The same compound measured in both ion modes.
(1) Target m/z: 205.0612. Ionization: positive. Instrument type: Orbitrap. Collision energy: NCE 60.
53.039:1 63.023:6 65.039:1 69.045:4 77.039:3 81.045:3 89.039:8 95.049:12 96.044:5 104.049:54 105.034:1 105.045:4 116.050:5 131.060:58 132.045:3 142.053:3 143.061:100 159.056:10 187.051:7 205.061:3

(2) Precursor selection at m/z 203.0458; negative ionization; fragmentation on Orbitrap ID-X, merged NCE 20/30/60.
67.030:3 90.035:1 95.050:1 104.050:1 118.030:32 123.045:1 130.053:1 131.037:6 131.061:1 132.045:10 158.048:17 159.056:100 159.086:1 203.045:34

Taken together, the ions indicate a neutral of 204.0539 from 205.0612 as [M+H]+; 204.0531 from 203.0458 as [M-H]-.
What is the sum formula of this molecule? C10H8N2O3. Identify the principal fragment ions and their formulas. from the [M-H]- precursor, 159.056 C9H7N2O-; 158.048 C9H6N2O-. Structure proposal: O=C(O)c1cc(-n2ccnc2)ccc1O.
